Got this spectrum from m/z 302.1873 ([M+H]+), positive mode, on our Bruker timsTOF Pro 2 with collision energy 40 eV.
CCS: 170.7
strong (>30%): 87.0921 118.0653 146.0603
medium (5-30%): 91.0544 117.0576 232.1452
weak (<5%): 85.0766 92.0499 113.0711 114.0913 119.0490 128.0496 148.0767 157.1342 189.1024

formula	C17H23N3O2
smiles	CC(C)C(=O)N1CCN(C(=O)C2CC2c2cccnc2)CC1
name	2-methyl-1-{4-[2-(pyridin-3-yl)cyclopropanecarbonyl]piperazin-1-yl}propan-1-one
